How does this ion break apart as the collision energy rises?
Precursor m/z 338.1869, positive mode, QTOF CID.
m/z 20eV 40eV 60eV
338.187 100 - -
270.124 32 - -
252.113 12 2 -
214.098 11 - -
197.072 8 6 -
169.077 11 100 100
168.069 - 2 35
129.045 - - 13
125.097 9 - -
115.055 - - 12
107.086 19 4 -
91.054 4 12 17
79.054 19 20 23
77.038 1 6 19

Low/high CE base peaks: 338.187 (C20H24N3O2+) / 169.077 (C11H9N2+).
{"adduct": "[M+H]+", "fragments": "270.124 C15H16N3O2+; 252.113 C15H14N3O+; 214.098 C12H12N3O+; 169.077 C11H9N2+; 168.069 C11H8N2+; 129.045 C8H5N2+; 107.086 C8H11+; 91.054 C7H7+", "formula": "C20H23N3O2", "smiles": "O=C(NC1CCOC(C2CC2)C1)c1nc2ccccc2nc1C1CC1"}
